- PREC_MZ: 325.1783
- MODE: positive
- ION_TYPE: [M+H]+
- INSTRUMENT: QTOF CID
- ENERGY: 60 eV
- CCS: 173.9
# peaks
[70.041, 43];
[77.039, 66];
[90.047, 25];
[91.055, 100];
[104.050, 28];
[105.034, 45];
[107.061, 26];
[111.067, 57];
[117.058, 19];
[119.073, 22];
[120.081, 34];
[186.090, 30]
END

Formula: C17H20N6O
Groups: amide; benzene ring; pyrazole
Smiles: Cc1cc(C)n(Cc2ccc(C(=O)N(C)Cc3nnc[nH]3)cc2)n1
